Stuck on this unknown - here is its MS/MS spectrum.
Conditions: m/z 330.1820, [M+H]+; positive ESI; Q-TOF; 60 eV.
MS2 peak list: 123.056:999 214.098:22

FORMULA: C18H23N3O3
GROUPS: amide, benzene ring, pyrazole
NAME: 1,5-dimethyl-N-{4-[(oxan-4-yl)methoxy]phenyl}-1H-pyrazole-3-carboxamide
SMILES: Cc1cc(C(=O)Nc2ccc(OCC3CCOCC3)cc2)nn1C
